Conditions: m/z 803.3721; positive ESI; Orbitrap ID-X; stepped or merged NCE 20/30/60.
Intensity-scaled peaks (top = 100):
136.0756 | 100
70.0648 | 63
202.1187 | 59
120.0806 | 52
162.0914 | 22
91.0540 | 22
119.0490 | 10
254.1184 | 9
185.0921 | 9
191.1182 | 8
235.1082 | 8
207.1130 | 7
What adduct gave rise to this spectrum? [M+H]+. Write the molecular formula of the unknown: C40H50N8O10. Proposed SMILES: CC(NC(=O)C(N)Cc1ccc(O)cc1)C(=O)NC(Cc1ccccc1)C(=O)NCC(=O)NC(Cc1ccc(O)cc1)C(=O)N1CCCC1C(=O)NC(CO)C(N)=O. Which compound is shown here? Dermorphin. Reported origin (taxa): Agalychnis callidryas.
